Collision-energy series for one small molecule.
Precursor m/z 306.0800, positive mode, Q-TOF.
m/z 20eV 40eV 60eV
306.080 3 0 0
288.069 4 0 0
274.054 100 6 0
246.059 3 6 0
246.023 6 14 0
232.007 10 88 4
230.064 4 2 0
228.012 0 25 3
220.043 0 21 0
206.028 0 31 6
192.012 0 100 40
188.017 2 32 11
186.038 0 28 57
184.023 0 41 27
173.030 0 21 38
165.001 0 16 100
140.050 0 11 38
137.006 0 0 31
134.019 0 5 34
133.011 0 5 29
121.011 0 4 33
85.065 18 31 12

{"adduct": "[M+H]+", "formula": "C15H15NO4S", "smiles": "COC1(C(=O)Nc2ccc3sc(C(=O)O)cc3c2)CCC1", "name": "5-(1-methoxycyclobutaneamido)-1-benzothiophene-2-carboxylic acid"}
